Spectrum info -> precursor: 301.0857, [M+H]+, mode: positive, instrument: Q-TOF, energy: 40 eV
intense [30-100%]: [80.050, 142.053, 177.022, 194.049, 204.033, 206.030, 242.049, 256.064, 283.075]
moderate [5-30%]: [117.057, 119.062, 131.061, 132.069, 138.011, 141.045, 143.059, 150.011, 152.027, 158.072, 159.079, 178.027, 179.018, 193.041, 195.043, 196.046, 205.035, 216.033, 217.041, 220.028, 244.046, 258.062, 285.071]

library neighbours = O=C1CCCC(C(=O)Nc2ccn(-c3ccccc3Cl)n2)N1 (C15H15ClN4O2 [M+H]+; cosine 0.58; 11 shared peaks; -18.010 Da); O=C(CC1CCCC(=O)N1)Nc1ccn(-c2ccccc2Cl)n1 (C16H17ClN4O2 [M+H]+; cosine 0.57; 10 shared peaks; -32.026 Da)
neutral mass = 300.0778
candidate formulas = C15H13ClN4O (+2.1 ppm), C10H21O6PS (-4.1 ppm), C11H21ClO5S (-4.7 ppm); 59 CHNOPSFCl formulas within 10 ppm
formula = C15H13ClN4O
smiles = N#CC1(CC(=O)Nc2ccn(-c3ccccc3Cl)n2)CC1
